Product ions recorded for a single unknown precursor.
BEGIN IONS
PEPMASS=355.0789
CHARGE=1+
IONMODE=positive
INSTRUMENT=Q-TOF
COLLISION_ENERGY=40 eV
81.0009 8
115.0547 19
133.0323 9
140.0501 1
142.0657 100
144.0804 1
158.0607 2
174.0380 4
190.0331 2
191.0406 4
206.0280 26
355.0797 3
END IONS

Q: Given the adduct [M+H]+, what is the neutral mass? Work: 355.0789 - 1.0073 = 354.0716 Da.
Formula: C15H18N2O4S2, +2.3 ppm, RDBE 8 (one of 138 candidates at 10 ppm).
Consistent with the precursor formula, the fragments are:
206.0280 C10H8NO2S+, loss of C5H11NO2S
142.0657 C10H8N+, loss of C5H11NO4S2
133.0323 C5H9O2S+, loss of C10H10N2O2S
81.0009 CH5O2S+, loss of C14H14N2O2S
Pretty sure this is Cc1cnc2c(S(=O)(=O)NCC3(S(C)(=O)=O)CC3)cccc2c1 - formula checks out as C15H18N2O4S2.
